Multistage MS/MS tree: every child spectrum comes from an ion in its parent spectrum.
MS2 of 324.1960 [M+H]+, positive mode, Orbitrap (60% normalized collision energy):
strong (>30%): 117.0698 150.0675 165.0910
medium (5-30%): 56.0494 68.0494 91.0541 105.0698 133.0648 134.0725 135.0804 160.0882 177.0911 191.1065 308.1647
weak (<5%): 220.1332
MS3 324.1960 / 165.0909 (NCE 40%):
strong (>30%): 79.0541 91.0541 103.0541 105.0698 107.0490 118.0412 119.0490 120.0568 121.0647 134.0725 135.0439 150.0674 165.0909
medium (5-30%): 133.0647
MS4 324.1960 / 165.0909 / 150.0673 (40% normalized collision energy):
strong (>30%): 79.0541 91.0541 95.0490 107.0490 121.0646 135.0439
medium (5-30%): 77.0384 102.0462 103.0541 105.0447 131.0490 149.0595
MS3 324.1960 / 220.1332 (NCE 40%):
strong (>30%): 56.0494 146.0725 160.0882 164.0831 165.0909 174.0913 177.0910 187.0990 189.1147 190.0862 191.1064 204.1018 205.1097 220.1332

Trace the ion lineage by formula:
C21H26NO2+, minus C11H13N gives C10H13O2+, minus CH3 gives C9H10O2+
C21H26NO2+, minus C8H8 gives C13H18NO2+
Empirical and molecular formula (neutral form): C21H25NO2. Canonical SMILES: COc1cc2c(cc1OC)C1CC(c3ccccc3)CCN1CC2.
